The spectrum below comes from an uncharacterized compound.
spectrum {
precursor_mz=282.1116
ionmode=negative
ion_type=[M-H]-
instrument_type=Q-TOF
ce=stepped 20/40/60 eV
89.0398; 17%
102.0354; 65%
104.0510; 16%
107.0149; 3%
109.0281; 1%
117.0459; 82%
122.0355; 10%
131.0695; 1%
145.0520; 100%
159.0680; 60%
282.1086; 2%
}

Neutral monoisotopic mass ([M-H]-): 282.1116 + 1.0073 = 283.1189 Da
Q: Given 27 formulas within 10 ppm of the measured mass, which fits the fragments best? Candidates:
C10H14FN7O2 -1.5 ppm, 100%
C13H13N7O +2.5 ppm, 99%
C11H18N5O2P -3.3 ppm, 100%
C12H17N3O5 +7.3 ppm, 100%
Both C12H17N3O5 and C13H13N7O rationalize the MS/MS pattern to the same extent, and the correct formula is C13H13N7O (+2.5 ppm, RDBE 11).
Explained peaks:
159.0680 C8H7N4-, loss of C5H5N3O
145.0520 C7H5N4-, loss of C6H7N3O
122.0355 C5H4N3O-, loss of C8H8N4
Matched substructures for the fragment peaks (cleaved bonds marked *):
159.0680 *Cn1nnc(-c2ccccc2)n1
145.0520 *n1nnc(-c2ccccc2)n1
122.0355 *C(=O)Nc1cnn(C)c1
ID: Cn1cc(NC(=O)Cn2nnc(-c3ccccc3)n2)cn1  FORMULA: C13H13N7O
